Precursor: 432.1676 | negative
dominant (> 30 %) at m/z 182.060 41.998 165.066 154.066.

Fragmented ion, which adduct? [M-H]-
Formula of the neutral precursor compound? C23H23N5O4
Peak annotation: 165.066 C8H9N2O2-; 41.998 CNO-
Degree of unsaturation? 15
SMILES: Cc1ccc(-c2cc(C(=O)NCC3CCCC34NC(=O)NC4=O)c3c(C)noc3n2)cc1
MS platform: Orbitrap ID-X
CE: NCE 60
